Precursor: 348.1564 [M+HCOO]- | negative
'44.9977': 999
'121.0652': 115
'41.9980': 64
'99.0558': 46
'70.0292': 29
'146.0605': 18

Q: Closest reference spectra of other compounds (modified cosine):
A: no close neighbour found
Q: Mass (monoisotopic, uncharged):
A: 303.1583
Q: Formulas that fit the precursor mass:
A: C16H21N3O3 (-0.3 ppm), C11H22ClN7O (+2.5 ppm), C11H21F4N3O2 (+4.0 ppm), C13H22FN3O4 (-4.1 ppm); 12 CHNOPSFCl formulas within 5 ppm
Q: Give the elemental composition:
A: C16H21N3O3
Q: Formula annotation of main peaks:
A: 121.0652 C8H9O-; 99.0558 C4H7N2O-; 41.9980 CNO-
Q: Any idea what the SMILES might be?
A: CCc1cccc2c1OCCC2NC(=O)N1CCNC(=O)C1
Q: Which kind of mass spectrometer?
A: Orbitrap ID-X
Q: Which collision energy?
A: NCE 60%
